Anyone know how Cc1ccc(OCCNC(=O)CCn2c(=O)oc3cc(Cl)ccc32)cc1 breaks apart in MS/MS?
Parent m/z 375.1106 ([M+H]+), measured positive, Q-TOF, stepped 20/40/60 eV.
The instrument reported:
m_z: 98.060 | ab: 1.00 | assignment: C5H8NO+
m_z: 110.999 | ab: 0.10
m_z: 138.010 | ab: 0.06 | assignment: C7H5ClN+
m_z: 182.000 | ab: 0.27 | assignment: C8H5ClNO2+
m_z: 224.011 | ab: 0.26 | assignment: C10H7ClNO3+
m_z: 267.054 | ab: 0.24 | assignment: C12H12ClN2O3+
m_z: 375.111 | ab: 0.07 | assignment: C19H20ClN2O4+
